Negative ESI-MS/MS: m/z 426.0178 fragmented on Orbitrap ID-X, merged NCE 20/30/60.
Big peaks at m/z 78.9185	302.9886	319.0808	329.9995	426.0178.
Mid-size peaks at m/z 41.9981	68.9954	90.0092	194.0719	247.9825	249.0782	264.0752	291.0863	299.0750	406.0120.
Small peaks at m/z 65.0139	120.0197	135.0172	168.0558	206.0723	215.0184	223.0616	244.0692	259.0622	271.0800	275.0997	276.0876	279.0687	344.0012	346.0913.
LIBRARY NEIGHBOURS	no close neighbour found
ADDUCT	[M-H]-
NEUTRAL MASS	427.0256
FORMULA	C16H13BrF3N5O
PRECURSOR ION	C16H12BrF3N5O-
FRAGMENTS	329.9995 C13H9BrN5O-, 319.0808 C15H10F3N4O-, 302.9886 C12H8BrN4O-, 249.0782 C14H9N4O-, 78.9185 Br-
DIAGNOSTIC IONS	78.9185 = bromide, 41.9981 = cyanate
RDBE	11
SMILES	N#CCNC(=O)c1nn2c(c1Br)NC(c1ccccc1)CC2C(F)(F)F
NAME	3-bromo-N-(cyanomethyl)-5-phenyl-7-(trifluoromethyl)-4,5,6,7-tetrahydropyrazolo[1,5-a]pyrimidine-2-carboxamide
